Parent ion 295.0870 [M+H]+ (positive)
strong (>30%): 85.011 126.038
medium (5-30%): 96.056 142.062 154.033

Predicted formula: C12H14N4O3S
What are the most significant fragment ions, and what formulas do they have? 154.033 C7H8NOS+; 142.062 C5H8N3O2+; 126.038 C6H8NS+; 96.056 C4H6N3+
Report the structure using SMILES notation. Cc1nc(CC(=O)Nc2ccn(CC(=O)O)n2)c(C)s1
Instrument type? Bruker timsTOF Pro 2
Energy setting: 40 eV
